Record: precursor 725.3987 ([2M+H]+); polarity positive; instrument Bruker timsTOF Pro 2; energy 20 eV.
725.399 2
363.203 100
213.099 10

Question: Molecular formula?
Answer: C18H26N4O4
Question: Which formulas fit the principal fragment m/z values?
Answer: 363.203 C18H27N4O4+; 213.099 C8H13N4O3+
Question: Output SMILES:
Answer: COC1COCC1n1cc(C(=O)NC23CC4CC(CC(O)(C4)C2)C3)nn1
